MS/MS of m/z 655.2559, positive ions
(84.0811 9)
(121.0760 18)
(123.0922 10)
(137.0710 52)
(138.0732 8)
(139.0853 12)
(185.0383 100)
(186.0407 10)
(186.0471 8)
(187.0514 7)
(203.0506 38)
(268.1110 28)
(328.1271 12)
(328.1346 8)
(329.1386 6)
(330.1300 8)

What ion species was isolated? [2M+H]+
Write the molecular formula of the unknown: C14H21N3O4S
Precursor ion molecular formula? C28H43N6O8S2+
Do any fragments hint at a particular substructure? 84.0811 = tetrahydropyridinium (piperidine type)
Structure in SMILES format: CN(C)c1ccc(S(=O)(=O)N2CCCCC2CC(=O)O)cn1
MS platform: Bruker timsTOF Pro 2
Collision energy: 60 eV
CCS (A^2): 244.6
